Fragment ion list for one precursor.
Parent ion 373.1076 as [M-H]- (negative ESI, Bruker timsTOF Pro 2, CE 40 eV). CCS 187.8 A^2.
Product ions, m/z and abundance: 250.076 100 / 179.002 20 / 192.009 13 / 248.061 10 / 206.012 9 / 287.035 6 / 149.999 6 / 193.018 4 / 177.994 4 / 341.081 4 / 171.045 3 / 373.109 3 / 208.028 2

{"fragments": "287.035 C13H8ClN4O2-, 250.076 C12H13ClN3O-, 248.061 C12H11ClN3O-, 206.012 C9H5ClN3O-, 179.002 C8H4ClN2O-", "formula": "C18H19ClN4O3", "smiles": "CCCN(Cc1nc2cc(Cl)ccc2c(=O)[nH]1)C(=O)c1c(C)noc1C"}
